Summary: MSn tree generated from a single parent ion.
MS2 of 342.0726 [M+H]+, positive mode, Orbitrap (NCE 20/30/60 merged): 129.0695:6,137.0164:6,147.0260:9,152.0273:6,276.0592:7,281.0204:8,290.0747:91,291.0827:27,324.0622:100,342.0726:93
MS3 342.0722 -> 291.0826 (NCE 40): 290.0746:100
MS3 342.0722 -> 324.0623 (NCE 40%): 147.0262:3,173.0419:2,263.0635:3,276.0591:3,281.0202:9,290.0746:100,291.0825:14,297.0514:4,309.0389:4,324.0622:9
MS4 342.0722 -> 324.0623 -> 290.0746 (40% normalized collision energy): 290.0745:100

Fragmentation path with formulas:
C17H16N3OS2+ -(H2O)-> C17H14N3S2+ -(H2S)-> C17H12N3S+
formula	C17H15N3OS2
smiles	CC(O)(CNc1nc2cnccc2s1)c1cc2ccccc2s1
